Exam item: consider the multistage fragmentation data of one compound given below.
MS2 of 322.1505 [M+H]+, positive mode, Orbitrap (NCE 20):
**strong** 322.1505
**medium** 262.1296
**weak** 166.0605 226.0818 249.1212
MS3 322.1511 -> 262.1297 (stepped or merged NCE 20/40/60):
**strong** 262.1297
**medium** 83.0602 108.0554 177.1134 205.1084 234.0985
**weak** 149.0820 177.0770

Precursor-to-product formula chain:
C14H20N5O4+ -(C2H4O2)-> C12H16N5O2+
formula	C14H19N5O4
smiles	COC(=O)Cn1c(N2CCCC2)nc2c1c(=O)n(C)c(=O)n2C
